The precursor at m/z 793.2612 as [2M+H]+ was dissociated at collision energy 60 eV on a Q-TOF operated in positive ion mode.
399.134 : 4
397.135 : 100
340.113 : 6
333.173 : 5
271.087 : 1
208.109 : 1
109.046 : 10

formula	C17H21FN4O4S
groups	sulfonamide, benzene ring, pyrrolidine, pyrimidine, aryl fluoride
smiles	Cn1c(N2CCC(NS(=O)(=O)Cc3ccccc3F)C2)cc(=O)n(C)c1=O
